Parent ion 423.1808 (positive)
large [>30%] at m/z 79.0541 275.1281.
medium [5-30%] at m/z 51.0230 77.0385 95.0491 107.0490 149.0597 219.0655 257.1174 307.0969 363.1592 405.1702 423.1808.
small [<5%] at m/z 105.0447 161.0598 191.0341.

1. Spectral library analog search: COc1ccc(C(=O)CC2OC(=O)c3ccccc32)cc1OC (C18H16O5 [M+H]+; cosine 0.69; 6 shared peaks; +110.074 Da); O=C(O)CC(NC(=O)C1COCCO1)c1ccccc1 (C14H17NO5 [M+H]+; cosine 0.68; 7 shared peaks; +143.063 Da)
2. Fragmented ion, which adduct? [M+H]+
3. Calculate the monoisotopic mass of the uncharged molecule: 422.1729
4. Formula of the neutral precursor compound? C25H26O6
5. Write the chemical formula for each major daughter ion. 405.1702 C25H25O5+; 363.1592 C23H23O4+; 275.1281 C16H19O4+; 79.0541 C6H7+; 51.0230 C4H3+
6. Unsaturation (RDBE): 13
7. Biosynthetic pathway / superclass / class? Shikimates and Phenylpropanoids > Coumarins
8. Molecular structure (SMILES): CC1Oc2c(c(O)c3c(c2C(CC(=O)O)c2ccccc2)OC(C)(C)C=C3)C(=O)C1C
9. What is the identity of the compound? 3-[(7S,8S)-5-hydroxy-2,2,7,8-tetramethyl-6-oxo-7,8-dihydropyrano[3,2-g]chromen-10-yl]-3-phenylpropanoic acid
10. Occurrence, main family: Calophyllaceae
11. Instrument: Orbitrap ID-X, MSn scans merged into one pseudo-MS2
12. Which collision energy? merged NCE 20/30/40/60
